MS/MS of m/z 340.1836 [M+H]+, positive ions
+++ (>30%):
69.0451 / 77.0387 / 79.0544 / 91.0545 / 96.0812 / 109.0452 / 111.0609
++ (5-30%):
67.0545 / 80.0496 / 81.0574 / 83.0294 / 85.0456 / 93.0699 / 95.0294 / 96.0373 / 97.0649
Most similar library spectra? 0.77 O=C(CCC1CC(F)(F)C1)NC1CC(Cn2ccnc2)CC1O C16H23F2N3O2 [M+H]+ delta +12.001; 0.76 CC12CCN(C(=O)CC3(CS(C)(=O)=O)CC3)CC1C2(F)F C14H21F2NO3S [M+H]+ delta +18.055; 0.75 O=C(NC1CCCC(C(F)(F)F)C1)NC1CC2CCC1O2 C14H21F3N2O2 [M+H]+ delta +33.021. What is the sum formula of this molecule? C17H23F2N3O2. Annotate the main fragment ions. 111.0609 C7H8F+, 109.0452 C7H6F+, 96.0812 C6H10N+, 95.0294 C6H4F+, 91.0545 C7H7+, 79.0544 C6H7+, 77.0387 C6H5+, 69.0451 C3H5N2+. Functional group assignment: amide, alcohol, imidazole. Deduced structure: O=C(NC1CC(Cn2ccnc2)CC1O)C1CC2(C1)CC(F)(F)C2. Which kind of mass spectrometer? Bruker timsTOF Pro 2. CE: 60 eV. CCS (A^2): 189.5.
